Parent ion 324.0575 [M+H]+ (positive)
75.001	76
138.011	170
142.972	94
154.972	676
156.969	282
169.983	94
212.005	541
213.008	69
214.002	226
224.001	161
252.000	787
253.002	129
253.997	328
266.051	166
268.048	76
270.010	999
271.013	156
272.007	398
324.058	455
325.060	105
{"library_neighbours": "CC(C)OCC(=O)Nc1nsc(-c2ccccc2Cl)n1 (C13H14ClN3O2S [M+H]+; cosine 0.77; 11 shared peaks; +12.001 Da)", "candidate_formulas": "C14H14ClN3O2S (+2.2 ppm), C8H19Cl2N3O4S (+8.9 ppm), C9H12ClF2N7S (-9.1 ppm); 87 CHNOPSFCl formulas within 10 ppm", "formula": "C14H14ClN3O2S", "precursor_ion": "C14H15ClN3O2S+", "smiles": "O=C(COCC1CC1)Nc1nsc(-c2ccccc2Cl)n1", "name": "N-[5-(2-chlorophenyl)-1,2,4-thiadiazol-3-yl]-2-(cyclopropylmethoxy)acetamide", "instrument": "Bruker timsTOF Pro 2", "collision_energy": "20/40/60 eV combined", "ccs": "172.5"}
